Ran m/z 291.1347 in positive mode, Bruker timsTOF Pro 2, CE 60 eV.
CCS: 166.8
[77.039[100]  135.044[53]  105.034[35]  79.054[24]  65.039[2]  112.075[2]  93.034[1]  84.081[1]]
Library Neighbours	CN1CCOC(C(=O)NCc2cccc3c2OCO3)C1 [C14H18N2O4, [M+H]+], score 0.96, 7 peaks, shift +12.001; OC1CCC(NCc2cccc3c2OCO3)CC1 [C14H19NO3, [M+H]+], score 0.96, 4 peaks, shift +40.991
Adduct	[M+H]+
Neutral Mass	290.1267
Formula	C15H18N2O4
Fragments	135.044 C8H7O2+; 105.034 C7H5O+; 79.054 C6H7+; 77.039 C6H5+
Name	N-[(1,3-dioxaindan-4-yl)methyl]-1-methyl-2-oxopiperidine-4-carboxamide
Smiles	CN1CCC(C(=O)NCc2cccc3c2OCO3)CC1=O
